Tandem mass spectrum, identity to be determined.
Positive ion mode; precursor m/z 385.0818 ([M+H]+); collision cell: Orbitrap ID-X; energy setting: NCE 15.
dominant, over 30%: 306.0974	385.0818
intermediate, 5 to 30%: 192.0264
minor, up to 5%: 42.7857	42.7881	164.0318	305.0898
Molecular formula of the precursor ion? C17H16F3N2O3S+
Top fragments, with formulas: 306.0974 C16H13F3N2O+
m/z 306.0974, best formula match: C16H13F3N2O+
What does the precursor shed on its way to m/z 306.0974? CH3O2S
Which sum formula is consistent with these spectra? C17H15F3N2O3S
How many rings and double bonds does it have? 10
Which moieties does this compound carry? amide; sulfone; benzene ring; pyridine; trifluoromethyl
In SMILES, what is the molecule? CS(=O)(=O)c1ccc2c(c1)N(C(=O)c1ccc(C(F)(F)F)cn1)CCC2
